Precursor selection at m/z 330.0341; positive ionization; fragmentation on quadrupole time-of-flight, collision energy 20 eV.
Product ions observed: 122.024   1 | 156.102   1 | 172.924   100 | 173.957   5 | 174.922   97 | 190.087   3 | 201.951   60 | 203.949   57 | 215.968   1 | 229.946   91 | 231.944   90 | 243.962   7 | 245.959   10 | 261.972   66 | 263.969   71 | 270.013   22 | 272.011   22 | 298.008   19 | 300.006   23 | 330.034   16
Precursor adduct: [M+H]+
Suggest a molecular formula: C13H16BrNO4
Candidate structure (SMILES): COC(=O)CN(C(=O)c1coc(Br)c1)C1CCCC1
